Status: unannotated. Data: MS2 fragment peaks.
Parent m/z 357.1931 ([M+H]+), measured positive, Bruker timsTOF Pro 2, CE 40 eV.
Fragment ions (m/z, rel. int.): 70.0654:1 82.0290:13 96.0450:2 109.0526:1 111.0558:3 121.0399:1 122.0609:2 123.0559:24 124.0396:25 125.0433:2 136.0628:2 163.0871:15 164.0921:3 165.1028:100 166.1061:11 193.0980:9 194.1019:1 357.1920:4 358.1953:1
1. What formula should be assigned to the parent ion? C19H25N4O3+
2. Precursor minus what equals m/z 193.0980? C9H12N2O
3. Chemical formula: C19H24N4O3
4. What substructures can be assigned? amide; aniline nitrogen; pyridine; pyrrolidine
5. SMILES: Cc1noc(C)c1C(=O)N1CCC(Oc2cccnc2N2CCCC2)C1
